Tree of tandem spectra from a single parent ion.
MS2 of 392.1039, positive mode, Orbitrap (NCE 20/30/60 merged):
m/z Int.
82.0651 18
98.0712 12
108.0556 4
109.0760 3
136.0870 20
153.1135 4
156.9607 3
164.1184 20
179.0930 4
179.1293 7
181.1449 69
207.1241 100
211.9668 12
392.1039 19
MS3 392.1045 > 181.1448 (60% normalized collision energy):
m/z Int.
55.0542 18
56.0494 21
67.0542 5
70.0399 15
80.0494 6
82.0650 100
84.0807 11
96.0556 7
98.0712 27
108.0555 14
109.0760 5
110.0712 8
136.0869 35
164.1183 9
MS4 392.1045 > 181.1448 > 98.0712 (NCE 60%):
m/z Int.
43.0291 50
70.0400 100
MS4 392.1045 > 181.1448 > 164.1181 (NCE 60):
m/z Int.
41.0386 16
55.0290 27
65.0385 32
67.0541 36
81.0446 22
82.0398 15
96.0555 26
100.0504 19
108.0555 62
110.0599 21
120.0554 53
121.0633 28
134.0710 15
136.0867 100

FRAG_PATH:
C18H20Cl2N5O+ -(C9H3Cl2NO)-> C9H17N4+ -(C5H9N)-> C4H8N3+
C18H20Cl2N5O+ -(C9H3Cl2NO)-> C9H17N4+ -(H3N)-> C9H14N3+
- Anyone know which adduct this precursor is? [M+H]+
- MolecularFormula: C18H19Cl2N5O
- Title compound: 4,5-dichloro-2-[4-(4-ethyl-4H-1,2,4-triazol-3-yl)piperidine-1-carbonyl]-1H-indole
- Deduced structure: CCn1cnnc1C1CCN(C(=O)c2cc3c(Cl)c(Cl)ccc3[nH]2)CC1
